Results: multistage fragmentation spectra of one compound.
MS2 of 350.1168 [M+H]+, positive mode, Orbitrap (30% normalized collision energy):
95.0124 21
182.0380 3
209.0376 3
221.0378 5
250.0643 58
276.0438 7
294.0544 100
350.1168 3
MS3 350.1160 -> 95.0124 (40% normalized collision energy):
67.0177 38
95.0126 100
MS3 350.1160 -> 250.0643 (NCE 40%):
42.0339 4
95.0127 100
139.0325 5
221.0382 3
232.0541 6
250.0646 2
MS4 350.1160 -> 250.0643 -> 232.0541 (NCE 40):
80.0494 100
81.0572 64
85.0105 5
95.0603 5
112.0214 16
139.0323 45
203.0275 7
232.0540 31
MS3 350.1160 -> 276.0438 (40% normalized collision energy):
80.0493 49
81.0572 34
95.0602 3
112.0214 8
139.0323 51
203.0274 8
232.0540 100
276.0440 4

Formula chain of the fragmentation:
C16H20N3O4S+ -(C11H17N3O2S)-> C5H3O2+
C16H20N3O4S+ -(C5H8O2)-> C11H12N3O2S+ -(H2O)-> C11H10N3OS+
C16H20N3O4S+ -(C4H10O)-> C12H10N3O3S+
So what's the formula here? C16H19N3O4S. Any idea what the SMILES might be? CC(C)(C)OC(=O)N1CCc2nc(NC(=O)c3ccoc3)sc2C1.
